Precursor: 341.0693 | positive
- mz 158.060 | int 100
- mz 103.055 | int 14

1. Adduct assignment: [M+H]+
2. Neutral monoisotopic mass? 340.0606
3. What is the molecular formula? C14H11F3N4OS
4. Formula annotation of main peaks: 158.060 C10H8NO+
5. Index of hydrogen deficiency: 10
6. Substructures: thioether; benzene ring; trifluoromethyl
7. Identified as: 4-methyl-3-{[(5-phenyl-1,3-oxazol-2-yl)methyl]sulfanyl}-5-(trifluoromethyl)-4H-1,2,4-triazole
8. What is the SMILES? Cn1c(SCc2ncc(-c3ccccc3)o2)nnc1C(F)(F)F
9. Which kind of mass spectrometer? Bruker timsTOF Pro 2
10. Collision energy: 20 eV
11. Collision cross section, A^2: 174.8
